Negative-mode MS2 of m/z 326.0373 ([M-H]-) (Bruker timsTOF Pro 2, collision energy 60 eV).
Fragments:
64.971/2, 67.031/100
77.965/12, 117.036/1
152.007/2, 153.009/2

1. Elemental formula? C13H14ClN3O3S
2. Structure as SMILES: O=S(=O)(NCCn1ccnc1)c1cc(Cl)cc2c1OCC2
